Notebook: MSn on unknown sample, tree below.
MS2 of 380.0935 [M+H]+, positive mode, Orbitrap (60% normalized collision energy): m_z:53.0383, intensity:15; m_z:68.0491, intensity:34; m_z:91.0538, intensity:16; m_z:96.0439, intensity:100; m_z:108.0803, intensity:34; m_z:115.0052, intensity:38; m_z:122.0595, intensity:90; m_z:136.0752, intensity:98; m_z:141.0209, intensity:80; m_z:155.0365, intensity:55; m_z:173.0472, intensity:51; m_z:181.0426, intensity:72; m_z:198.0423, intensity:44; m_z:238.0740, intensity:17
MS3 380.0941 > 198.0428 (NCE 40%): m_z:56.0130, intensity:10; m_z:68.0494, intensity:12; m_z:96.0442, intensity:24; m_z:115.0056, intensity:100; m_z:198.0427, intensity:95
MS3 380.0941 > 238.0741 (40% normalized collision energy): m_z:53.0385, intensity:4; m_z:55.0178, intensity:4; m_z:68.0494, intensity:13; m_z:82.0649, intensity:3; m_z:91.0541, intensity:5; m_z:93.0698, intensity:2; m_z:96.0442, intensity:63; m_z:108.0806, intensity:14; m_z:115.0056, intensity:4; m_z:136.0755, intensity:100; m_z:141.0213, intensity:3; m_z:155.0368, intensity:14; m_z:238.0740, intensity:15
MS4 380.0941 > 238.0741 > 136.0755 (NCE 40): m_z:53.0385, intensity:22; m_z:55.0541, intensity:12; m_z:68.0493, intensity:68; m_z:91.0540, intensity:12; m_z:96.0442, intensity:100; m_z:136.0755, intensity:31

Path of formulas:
C16H19ClN5O2S+ -(C8H10N2OS)-> C8H9ClN3O+
C16H19ClN5O2S+ -(C5H6N2OS)-> C11H13ClN3O+ -(C3H3ClN2)-> C8H10NO+
{"formula": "C16H18ClN5O2S", "smiles": "Cc1cnc2n(c1=O)C(CC(=O)N1CC(Cn3cc(Cl)cn3)C1)CS2"}
